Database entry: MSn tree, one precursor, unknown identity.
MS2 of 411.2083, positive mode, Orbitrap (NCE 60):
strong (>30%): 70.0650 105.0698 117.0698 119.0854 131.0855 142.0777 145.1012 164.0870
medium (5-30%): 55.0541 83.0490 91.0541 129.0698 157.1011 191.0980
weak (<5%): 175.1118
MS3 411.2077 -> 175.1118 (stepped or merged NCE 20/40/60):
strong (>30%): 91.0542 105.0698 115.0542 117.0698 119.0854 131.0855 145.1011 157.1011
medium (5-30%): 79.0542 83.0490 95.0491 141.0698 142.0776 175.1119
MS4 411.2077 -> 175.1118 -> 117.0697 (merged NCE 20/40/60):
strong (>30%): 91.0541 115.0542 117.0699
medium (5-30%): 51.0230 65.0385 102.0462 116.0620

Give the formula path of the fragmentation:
C24H28FN2O3+ -(C12H13FN2O2)-> C12H15O+ -(C3H6O)-> C9H9+
Q: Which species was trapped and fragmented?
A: [M+H]+
Q: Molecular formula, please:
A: C24H27FN2O3
Q: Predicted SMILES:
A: N1(c2ccccc2F)CCCC(NC(=O)C2(c3ccccc3C)CCOCC2)C1=O
